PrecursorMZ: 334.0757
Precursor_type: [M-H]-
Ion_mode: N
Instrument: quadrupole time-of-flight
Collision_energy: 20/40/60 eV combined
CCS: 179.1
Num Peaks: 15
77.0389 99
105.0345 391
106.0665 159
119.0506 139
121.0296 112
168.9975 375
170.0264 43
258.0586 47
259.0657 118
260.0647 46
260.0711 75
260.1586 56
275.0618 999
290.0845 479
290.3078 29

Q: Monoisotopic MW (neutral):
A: 335.0827
Q: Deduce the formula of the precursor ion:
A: C16H16NO5S-
Q: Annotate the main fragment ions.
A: 290.0845 C15H16NO3S-; 275.0618 C14H13NO3S-; 168.9975 C7H5O3S-; 121.0296 C7H5O2-; 119.0506 C8H7O-; 106.0665 C7H8N-; 105.0345 C7H5O-; 77.0389 C6H5-
Q: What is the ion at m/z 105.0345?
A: C7H5O-
Q: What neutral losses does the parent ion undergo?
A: CO2 (carbon dioxide) to 290.0845
Q: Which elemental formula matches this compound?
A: C16H17NO5S
Q: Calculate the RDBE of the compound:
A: 9
Q: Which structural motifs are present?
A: carboxylic acid, methoxy, aniline nitrogen, sulfonamide, benzene ring
Q: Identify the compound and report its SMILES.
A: COc1ccc(CC(=O)O)cc1S(=O)(=O)Nc1cccc(C)c1
